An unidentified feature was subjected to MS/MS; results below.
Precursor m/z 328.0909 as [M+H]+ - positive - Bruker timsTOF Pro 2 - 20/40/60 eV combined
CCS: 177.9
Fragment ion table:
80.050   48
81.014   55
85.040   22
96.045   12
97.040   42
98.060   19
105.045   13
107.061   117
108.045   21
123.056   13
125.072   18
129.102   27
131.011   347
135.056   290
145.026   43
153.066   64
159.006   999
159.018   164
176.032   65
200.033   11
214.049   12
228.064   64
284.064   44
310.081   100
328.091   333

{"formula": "C14H12F3N3O3", "smiles": "O=C(NC1COCC1Oc1cn[nH]c1)c1cc(F)c(F)c(F)c1"}
